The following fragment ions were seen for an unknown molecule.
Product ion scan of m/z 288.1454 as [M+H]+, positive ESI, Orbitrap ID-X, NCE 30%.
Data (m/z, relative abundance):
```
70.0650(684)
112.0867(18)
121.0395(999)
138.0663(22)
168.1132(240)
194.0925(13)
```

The [M+H]+ assignment implies a neutral mass of 288.1454 - 1.0073 = 287.1381 Da.
Within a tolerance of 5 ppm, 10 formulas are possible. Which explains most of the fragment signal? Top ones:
C14H17N5O2 -0.4 ppm, 100%
C11H21ClF3N3 +1.8 ppm, 85%
C9H18ClN9 +2.6 ppm, 88%
C8H23Cl2N7 -3.7 ppm, 52%
C11H18FN5O3 -4.3 ppm, 100%
Tie-break: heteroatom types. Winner C14H17N5O2 (-0.4 ppm, RDBE 9); runner-up C11H18FN5O3 needs more element kinds.
Peak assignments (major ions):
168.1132 C8H14N3O+, loss of C6H4N2O
121.0395 C6H5N2O+, loss of C8H13N3O
70.0650 C4H8N+, loss of C10H10N4O2; pyrrolinium (proline/pyrrolidine immonium)
Parts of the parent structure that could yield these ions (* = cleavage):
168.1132 *N1CCCC1c1noc(CC)n1
121.0395 *C(=O)Nc1ccncc1
70.0650 *C1CCCN1*
All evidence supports C14H17N5O2 with the connectivity CCc1nc(C2CCCN2C(=O)Nc2ccncc2)no1.
